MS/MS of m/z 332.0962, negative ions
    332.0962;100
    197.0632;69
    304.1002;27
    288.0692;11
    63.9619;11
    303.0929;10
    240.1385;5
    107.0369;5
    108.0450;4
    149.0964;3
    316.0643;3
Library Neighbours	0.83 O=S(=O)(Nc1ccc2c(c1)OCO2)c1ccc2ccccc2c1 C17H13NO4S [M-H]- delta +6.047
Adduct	[M-H]-
Candidate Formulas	C17H19NO4S (0.0 ppm), C11H18F3NO7 (-0.2 ppm), C12H22F3NO2S2 (-2.8 ppm); 34 CHNOPSFCl formulas within 5 ppm
Formula	C17H19NO4S
Neutral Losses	CO (carbon monoxide) to 304.1002
Smiles	c1(C(C)(C)C)ccc(S(=O)(=O)Nc2ccc3c(c2)OCO3)cc1
Instrument	Orbitrap ID-X
Collision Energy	NCE 20/45/60 merged
